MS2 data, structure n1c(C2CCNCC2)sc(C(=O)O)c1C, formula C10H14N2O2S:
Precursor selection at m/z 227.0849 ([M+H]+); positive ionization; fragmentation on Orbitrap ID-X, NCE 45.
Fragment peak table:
{"msms": [[82.0652,94],[88.0216,15],[94.0652,24],[95.0731,28],[96.0809,10],[140.0531,29],[144.0117,40],[166.0689,21],[176.0949,10],[181.0197,11],[182.0275,12],[184.0432,11],[195.0354,13],[210.0589,100],[225.0699,12],[227.0855,22]]}
